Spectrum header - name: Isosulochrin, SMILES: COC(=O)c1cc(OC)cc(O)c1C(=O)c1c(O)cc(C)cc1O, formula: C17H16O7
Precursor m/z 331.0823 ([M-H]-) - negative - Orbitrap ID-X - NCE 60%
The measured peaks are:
mz;Relative
105.0346;1.00
123.0452;0.68
166.0271;0.50
149.0245;0.21
122.0374;0.21
181.0506;0.18
41.0031;0.18
138.0323;0.17
